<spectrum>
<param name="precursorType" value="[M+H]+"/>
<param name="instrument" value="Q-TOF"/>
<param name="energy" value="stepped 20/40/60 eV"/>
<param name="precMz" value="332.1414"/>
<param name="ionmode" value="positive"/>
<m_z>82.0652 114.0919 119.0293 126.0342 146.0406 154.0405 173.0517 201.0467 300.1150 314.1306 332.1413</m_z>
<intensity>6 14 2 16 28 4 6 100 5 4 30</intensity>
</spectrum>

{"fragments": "201.0467 C11H6FN2O+, 146.0406 C9H5FN+, 114.0919 C6H12NO+", "formula": "C17H18FN3O3", "smiles": "COC1CC(CO)N(C(=O)c2ccc(-c3cncnc3)cc2F)C1"}
